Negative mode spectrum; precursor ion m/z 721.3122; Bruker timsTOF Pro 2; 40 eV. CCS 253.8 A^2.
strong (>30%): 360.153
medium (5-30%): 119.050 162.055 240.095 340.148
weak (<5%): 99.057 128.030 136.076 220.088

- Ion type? [2M-H]-
- Formula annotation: C19H21F2N3O2
- Any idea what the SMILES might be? O=C(NCCc1cccc(O)c1)NC1CCN(c2c(F)cccc2F)C1
